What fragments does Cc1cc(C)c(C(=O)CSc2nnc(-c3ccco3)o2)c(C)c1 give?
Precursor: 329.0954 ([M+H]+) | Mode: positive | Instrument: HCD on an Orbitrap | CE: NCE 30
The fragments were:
65.0382 72
93.0330 132
95.0123 567
133.1007 290 C10H13+
147.0799 103 C10H11O+
149.0340 999
161.0956 104 C11H13O+
